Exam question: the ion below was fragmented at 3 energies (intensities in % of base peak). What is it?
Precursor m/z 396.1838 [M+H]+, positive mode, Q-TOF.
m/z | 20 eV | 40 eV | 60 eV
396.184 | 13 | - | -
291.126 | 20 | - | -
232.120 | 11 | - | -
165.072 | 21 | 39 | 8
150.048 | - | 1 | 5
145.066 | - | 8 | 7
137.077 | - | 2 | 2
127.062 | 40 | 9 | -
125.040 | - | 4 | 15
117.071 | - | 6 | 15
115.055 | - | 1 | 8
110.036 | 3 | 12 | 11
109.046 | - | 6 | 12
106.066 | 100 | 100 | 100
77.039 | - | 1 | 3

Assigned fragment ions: 291.126 C14H16FN4O2+; 165.072 C10H10FO+; 125.040 C7H6FO+; 109.046 C7H6F+. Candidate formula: C21H22FN5O2. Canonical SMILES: O=C(Nc1ccn(CCc2ccncc2)n1)NC1CCCOc2c(F)cccc21.
